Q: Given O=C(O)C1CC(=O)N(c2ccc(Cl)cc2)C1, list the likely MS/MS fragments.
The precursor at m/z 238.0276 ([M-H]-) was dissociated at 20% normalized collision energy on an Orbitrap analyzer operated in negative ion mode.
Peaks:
mz,intensity
67.019,38
99.009,999
126.012,60
194.038,897
208.017,153
238.027,491
